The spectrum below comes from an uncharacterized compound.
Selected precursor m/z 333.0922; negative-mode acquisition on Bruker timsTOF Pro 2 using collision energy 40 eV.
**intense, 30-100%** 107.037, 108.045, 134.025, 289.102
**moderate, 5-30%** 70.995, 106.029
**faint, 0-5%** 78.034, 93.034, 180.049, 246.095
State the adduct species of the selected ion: [M-H]-. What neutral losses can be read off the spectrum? CO2 (carbon dioxide) to 289.102. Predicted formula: C16H18N2O4S. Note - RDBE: 9. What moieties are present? carboxylic acid, amide, phenol, benzene ring, thiazole. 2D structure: CC(C)(C)c1nc(CC(=O)Nc2ccc(O)c(C(=O)O)c2)cs1.
